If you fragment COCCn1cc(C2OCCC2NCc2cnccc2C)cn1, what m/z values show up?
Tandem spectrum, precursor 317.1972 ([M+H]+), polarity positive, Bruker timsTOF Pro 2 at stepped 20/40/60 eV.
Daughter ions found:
strong (>30%): 106.0653 317.1979 212.1401
medium (5-30%): 77.0386 79.0542
weak (<5%): 78.0350 182.1292 124.1124
